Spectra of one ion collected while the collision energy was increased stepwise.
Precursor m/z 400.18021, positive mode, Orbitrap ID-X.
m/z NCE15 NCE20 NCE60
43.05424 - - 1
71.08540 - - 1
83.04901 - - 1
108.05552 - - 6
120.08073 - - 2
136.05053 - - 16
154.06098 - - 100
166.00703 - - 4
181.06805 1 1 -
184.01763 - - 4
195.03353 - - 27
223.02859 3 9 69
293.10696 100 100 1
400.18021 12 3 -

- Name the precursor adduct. [M+H]+
- Exercise: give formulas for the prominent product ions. 293.10696 C13H17N4O2S+; 223.02859 C8H7N4O2S+; 195.03353 C7H7N4OS+
- Molecular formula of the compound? C20H25N5O2S
- Which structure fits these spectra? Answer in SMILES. CC(C)CCn1c(SCC(=O)N(C)c2ccccc2)nc2cn(C)nc2c1=O
